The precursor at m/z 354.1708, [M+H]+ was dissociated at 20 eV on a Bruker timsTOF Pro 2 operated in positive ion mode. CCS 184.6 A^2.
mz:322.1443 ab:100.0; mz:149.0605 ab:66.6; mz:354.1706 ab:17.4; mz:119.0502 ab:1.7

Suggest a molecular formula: C21H23NO4. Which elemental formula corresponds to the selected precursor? C21H24NO4+. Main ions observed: 322.1443 C20H20NO3+; 149.0605 C9H9O2+. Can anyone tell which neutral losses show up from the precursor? CH4O (methanol) to 322.1443. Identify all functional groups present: carboxylic acid; amide; methoxy; benzene ring; piperidine. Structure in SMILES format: COCc1ccccc1C(=O)N1CCC(C(=O)O)(c2ccccc2)CC1. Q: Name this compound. 1-[2-(methoxymethyl)benzoyl]-4-phenylpiperidine-4-carboxylic acid.
